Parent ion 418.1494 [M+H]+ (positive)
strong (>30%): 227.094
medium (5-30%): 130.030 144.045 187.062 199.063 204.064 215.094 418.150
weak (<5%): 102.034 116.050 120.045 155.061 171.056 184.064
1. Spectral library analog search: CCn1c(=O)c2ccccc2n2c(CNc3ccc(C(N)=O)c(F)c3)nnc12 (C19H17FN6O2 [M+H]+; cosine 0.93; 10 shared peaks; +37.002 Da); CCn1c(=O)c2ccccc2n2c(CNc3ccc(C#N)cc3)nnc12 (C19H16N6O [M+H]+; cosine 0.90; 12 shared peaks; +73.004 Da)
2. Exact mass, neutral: 417.1413
3. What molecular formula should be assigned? C20H18F3N5O2
4. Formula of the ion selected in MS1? C20H19F3N5O2+
5. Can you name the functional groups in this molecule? aniline nitrogen; benzene ring; pyrimidine; trifluoromethyl
6. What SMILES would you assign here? CCn1c(=O)c2ccccc2n2c(CNc3ccccc3OCC(F)(F)F)nnc12
7. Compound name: 4-ethyl-1-({[2-(2,2,2-trifluoroethoxy)phenyl]amino}methyl)-4H,5H-[1,2,4]triazolo[4,3-a]quinazolin-5-one
8. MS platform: Bruker timsTOF Pro 2
9. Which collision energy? stepped 20/40/60 eV
10. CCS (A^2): 186.7
